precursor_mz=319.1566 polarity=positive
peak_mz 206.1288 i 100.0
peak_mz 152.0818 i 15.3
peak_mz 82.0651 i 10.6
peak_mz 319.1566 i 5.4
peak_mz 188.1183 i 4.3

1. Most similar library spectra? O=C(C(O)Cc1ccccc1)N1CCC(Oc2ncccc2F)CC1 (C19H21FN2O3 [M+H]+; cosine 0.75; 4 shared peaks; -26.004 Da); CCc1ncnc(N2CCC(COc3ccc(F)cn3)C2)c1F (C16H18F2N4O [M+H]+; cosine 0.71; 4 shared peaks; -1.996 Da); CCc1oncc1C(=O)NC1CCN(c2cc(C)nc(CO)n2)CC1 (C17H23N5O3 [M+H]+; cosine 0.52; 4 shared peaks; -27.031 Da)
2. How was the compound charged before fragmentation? [M+H]+
3. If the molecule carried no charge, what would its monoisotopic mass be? 318.1492
4. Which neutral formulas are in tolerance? C16H19FN4O2 (+0.4 ppm), C17H23N2O2P (-1.2 ppm), C16H27FOS2 (+1.8 ppm), C11H22F4N4S (-2.5 ppm), C11H20ClFN8 (+3.1 ppm); 18 CHNOPSFCl formulas within 5 ppm
5. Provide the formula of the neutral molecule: C16H19FN4O2
6. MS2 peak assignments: 206.1288 C11H16N3O+; 152.0818 C7H10N3O+; 82.0651 C5H8N+
7. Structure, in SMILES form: Cc1cc(N2CCC(Oc3ncccc3F)CC2)nc(CO)n1
8. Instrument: Orbitrap ID-X
9. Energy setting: NCE 30
